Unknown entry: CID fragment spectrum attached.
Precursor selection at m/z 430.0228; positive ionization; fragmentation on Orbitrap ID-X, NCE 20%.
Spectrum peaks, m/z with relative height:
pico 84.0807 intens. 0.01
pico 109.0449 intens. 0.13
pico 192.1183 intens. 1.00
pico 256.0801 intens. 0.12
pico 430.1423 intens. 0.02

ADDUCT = [M+H]+
FORMULA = C16H17BrFN3O3S
SMILES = O=S(=O)(Cc1ccc(F)cc1)N1CCCC(Oc2ncc(Br)cn2)C1
